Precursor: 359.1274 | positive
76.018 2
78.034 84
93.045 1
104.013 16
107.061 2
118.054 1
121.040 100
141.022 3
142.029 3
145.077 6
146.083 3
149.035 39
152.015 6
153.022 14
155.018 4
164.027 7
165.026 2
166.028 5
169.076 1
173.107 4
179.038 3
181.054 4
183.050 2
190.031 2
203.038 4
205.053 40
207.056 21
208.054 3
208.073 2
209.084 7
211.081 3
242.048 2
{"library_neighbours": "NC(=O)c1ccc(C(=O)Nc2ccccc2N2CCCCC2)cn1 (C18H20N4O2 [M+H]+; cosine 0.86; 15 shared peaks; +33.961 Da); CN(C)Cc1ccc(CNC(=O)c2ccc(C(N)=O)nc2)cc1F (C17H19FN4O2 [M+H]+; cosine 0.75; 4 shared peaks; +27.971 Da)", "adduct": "[M+H]+", "formula": "C18H19ClN4O2", "groups": "amide; aniline nitrogen; benzene ring; pyridine; piperidine; aryl chloride", "smiles": "c1cc(C(N)=O)ncc1C(=O)Nc1cc(Cl)ccc1N1CCCCC1", "name": "N5-[5-chloro-2-(piperidin-1-yl)phenyl]pyridine-2,5-dicarboxamide", "instrument": "Bruker timsTOF Pro 2", "collision_energy": "60 eV", "ccs": "188.3"}
